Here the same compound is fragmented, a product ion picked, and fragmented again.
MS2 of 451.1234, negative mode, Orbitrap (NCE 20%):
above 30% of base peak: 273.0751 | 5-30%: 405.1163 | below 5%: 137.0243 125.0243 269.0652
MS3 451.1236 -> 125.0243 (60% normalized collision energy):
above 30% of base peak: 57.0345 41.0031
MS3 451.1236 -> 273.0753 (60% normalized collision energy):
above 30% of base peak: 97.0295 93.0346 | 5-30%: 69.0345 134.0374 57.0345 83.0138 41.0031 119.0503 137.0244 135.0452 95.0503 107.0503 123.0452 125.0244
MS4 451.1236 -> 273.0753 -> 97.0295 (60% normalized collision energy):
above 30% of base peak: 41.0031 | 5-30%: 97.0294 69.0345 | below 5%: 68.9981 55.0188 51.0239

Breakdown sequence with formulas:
C21H23O11- -(C15H18O8)-> C6H5O3-
C21H23O11- -(C6H10O6)-> C15H13O5- -(C10H8O3)-> C5H5O2-
Fragmented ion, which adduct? [M+HCOO]-
Which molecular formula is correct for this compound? C20H22O9
Name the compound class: Flavonoid glycosides
What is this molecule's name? 3,5-Dihydroxy-2-(4-hydroxyphenyl)-3,4-dihydro-2H-chromen-7-yl pentofuranoside
Proposed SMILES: OCC1OC(Oc2cc(O)c3c(c2)OC(c2ccc(O)cc2)C(O)C3)C(O)C1O
